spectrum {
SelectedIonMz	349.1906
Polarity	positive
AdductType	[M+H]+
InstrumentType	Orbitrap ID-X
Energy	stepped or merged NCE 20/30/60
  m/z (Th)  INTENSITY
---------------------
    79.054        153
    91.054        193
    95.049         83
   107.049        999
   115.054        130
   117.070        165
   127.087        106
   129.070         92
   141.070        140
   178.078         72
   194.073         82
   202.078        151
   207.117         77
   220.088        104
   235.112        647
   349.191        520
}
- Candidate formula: C22H24N2O2
- List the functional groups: lactam, tertiary amine, benzene ring
- Top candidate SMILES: CN(CCC=C1c2ccccc2COc2ccccc21)C1CCNC1=O
